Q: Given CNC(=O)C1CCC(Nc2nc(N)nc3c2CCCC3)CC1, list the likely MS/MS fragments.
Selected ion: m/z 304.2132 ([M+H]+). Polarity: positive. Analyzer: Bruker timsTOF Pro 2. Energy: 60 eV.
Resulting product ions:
77.039 13
79.055 19
81.071 5
83.087 2
95.061 9
106.066 11
120.056 7
121.077 4
123.093 11
137.083 60
148.088 63
163.098 3
165.114 100
Ion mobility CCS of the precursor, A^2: 184.3
